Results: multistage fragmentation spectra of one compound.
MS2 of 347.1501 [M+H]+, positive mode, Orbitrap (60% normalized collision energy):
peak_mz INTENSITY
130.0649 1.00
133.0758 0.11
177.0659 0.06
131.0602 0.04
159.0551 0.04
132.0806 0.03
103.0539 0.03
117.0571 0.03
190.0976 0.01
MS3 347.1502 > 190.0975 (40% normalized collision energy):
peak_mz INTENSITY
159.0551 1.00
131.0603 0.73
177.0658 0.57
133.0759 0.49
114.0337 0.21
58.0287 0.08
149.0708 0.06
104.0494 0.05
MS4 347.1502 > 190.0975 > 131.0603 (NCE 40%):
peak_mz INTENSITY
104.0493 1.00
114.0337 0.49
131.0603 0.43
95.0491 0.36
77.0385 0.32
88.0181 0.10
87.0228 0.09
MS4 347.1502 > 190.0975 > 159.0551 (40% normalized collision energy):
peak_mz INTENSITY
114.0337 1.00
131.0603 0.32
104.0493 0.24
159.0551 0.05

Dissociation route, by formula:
C20H19N4O2+ -(C10H7NO)-> C10H12N3O+ -(C2H5NO)-> C8H7N2+
C20H19N4O2+ -(C10H7NO)-> C10H12N3O+ -(CH5N)-> C9H7N2O+
1. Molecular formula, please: C20H18N4O2
2. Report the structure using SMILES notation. CNC(=O)c1cc2cc(NC(=O)Cc3c[nH]c4ccccc34)ccc2[nH]1
